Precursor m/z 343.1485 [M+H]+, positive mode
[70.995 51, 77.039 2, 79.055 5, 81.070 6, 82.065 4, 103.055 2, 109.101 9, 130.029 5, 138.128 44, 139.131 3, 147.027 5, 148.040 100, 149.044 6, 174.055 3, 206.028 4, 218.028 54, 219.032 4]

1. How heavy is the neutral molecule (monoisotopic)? 342.1402
2. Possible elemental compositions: C16H23FN2O3S (-0.3 ppm), C18H27ClO2S (-2.4 ppm), C19H22N2O2S (+3.0 ppm), C16H21ClF2N4 (-3.1 ppm), C15H22N2O7 (-4.3 ppm); 65 CHNOPSFCl formulas within 10 ppm
3. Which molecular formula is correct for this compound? C19H22N2O2S
4. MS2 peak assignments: 218.028 C11H8NO2S+, 206.028 C10H8NO2S+, 138.128 C9H16N+, 109.101 C8H13+, 82.065 C5H8N+, 81.070 C6H9+, 79.055 C6H7+
5. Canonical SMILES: CC1CC2CCC(C1)N2Cc1csc(-c2ccc(C(=O)O)cc2)n1
6. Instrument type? Bruker timsTOF Pro 2
7. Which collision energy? 60 eV
8. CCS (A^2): 186.6
